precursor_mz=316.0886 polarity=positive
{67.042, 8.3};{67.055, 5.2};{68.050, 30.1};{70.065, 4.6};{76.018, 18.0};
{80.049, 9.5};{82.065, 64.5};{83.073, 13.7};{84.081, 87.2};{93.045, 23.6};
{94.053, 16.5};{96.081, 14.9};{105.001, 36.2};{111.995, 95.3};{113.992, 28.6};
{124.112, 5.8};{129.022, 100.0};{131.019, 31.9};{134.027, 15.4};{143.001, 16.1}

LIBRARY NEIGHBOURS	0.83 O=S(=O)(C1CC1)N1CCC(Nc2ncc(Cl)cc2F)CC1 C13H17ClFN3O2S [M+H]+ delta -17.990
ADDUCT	[M+H]+
FORMULA	C13H18ClN3O2S
FRAGMENTS	129.022 C5H6ClN2+; 111.995 C5H3ClN+; 105.001 C3H5O2S+; 84.081 C5H10N+; 82.065 C5H8N+
SMILES	C1(S(=O)(=O)N2CCC(Nc3ccc(Cl)cn3)CC2)CC1
INSTRUMENT	Bruker timsTOF Pro 2
COLLISION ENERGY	60 eV
CCS	166.7
